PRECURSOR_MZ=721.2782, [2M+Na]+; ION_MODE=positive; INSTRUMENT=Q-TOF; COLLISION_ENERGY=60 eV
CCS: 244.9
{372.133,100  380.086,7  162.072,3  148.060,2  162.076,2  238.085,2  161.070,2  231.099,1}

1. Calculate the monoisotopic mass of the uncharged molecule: 349.1438
2. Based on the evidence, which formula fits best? C17H20FN3O4
3. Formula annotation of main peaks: 372.133 C17H20FN3NaO4+
4. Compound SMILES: CC(C)c1nnc(C2COCCN2C(=O)COc2ccccc2F)o1
